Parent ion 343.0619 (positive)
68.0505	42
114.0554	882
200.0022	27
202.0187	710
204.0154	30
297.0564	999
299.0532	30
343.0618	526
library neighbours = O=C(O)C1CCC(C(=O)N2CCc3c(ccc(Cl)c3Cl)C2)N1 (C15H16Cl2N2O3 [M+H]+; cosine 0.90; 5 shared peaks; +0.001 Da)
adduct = [M+H]+
neutral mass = 342.0538
candidate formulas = C15H16Cl2N2O3 (+2.4 ppm), C22H14S2 (+2.7 ppm), C10H16ClFN4O4S (-5.4 ppm), C9H15ClN4O8 (-9.4 ppm); 126 CHNOPSFCl formulas within 10 ppm
formula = C15H16Cl2N2O3
smiles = c1cc(Cl)c(Cl)c2c1CCN(C(=O)C1CCC(C(=O)O)N1)C2
instrument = Bruker timsTOF Pro 2
collision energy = 20 eV
ccs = 178.1
